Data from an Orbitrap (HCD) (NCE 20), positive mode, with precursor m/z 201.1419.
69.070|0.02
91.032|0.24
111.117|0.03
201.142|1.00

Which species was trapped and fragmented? [M+H]+
Enter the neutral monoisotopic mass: 200.1347
Which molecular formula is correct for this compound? C10H20N2S
Precursor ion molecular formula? C10H21N2S+
Can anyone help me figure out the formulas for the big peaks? 111.117 C8H15+, 91.032 C2H7N2S+
Identify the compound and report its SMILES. C1CC(C)(C)NC(SC)=NC1(C)C
